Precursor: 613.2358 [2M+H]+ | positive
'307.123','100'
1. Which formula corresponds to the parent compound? C14H18N4O2S
2. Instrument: Bruker timsTOF Pro 2
3. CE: 40 eV
4. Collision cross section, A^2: 236.1
